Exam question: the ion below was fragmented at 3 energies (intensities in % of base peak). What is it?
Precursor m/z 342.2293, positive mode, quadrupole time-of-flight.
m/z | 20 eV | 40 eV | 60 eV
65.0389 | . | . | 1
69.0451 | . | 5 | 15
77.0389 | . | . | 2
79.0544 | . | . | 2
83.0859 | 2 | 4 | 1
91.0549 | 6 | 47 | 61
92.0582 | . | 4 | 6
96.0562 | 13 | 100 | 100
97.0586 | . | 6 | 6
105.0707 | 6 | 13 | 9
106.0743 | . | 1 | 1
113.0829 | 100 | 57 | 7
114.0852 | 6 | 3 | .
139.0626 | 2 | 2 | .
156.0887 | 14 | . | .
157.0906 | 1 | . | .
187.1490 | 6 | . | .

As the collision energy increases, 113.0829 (C4H9N4+) gives way to 96.0562 (C4H6N3+) as the dominant ion.
Which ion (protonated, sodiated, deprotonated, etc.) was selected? [M+H]+
Which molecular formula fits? C19H27N5O
SMILES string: Cn1cnc(CNC(=O)NC(CC2CCCCC2)c2ccccc2)n1
Chemical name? 1-(2-cyclohexyl-1-phenylethyl)-3-[(1-methyl-1H-1,2,4-triazol-3-yl)methyl]urea
